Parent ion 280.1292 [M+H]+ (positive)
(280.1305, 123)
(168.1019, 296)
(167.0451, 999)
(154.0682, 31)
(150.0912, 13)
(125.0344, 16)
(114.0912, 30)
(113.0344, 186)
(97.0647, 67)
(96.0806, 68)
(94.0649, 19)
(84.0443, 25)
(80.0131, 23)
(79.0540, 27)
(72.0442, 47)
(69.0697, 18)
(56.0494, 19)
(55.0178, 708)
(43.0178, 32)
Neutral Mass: 279.1219
Candidate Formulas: C13H17N3O4 (+0.1 ppm), C13H23ClFNS (-1.6 ppm), C8H18ClN7O2 (+3.1 ppm), C10H18FN3O5 (-4.0 ppm), C14H18FN3S (+4.9 ppm); 8 CHNOPSFCl formulas within 5 ppm
Formula: C13H17N3O4
Smiles: O=C(CCn1[nH]c(=O)ccc1=O)N1CCC2CC2(O)C1
Instrument: Orbitrap ID-X, MSn scans merged into one pseudo-MS2
Collision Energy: stepped or merged NCE 20/30/40/60
